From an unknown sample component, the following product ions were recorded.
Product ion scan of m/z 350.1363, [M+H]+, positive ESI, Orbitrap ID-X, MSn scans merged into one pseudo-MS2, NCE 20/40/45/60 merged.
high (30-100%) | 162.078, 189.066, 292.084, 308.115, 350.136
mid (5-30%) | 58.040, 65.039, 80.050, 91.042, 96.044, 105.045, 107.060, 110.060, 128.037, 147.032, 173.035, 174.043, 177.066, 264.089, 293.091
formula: C17H15N7O2
smiles: COc1cc2ncnc(-n3nc(-c4ccccn4)nc3N)c2cc1OC
